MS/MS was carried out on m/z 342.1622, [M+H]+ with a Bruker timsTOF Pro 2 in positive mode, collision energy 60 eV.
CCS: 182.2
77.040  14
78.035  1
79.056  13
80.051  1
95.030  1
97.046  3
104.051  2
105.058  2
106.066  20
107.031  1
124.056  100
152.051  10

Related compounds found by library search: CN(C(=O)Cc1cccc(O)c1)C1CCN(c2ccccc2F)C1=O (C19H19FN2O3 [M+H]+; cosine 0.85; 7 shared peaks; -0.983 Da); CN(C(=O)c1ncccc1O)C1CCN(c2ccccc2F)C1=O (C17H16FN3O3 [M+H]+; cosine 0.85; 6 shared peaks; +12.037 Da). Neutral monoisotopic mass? 341.1540. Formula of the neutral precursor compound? C19H20FN3O2. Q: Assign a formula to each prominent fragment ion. 152.051 C8H7FNO+, 124.056 C7H7FN+, 97.046 C6H6F+. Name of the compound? N-[(4-carbamoyl-2-fluorophenyl)methyl]-N,3-dicyclopropyl-1H-pyrrole-2-carboxamide. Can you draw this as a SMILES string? NC(=O)c1ccc(CN(C(=O)c2[nH]ccc2C2CC2)C2CC2)c(F)c1.
